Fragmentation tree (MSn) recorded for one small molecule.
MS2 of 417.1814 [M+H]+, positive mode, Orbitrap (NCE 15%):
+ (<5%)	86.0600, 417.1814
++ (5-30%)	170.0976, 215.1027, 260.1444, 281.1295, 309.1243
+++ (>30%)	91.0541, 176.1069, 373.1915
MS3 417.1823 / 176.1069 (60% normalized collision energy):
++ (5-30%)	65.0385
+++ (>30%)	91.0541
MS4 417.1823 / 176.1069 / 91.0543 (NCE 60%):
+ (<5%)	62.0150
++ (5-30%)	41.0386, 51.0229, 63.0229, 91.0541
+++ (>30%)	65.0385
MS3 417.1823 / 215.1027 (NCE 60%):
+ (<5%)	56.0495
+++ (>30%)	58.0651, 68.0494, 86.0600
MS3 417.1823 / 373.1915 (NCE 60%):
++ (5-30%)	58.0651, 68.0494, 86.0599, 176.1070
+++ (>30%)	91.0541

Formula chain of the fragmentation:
C22H26FN2O5+, minus C11H12FNO4 gives C11H14NO+, minus C4H7NO gives C7H7+
C22H26FN2O5+, minus C13H11FO gives C9H15N2O4+
C22H26FN2O5+, minus CO2 gives C21H26FN2O3+
Formula: C22H25FN2O5
Smiles: CN(CCOc1ccccc1F)C(=O)C1CC(O)CN1C(=O)OCc1ccccc1
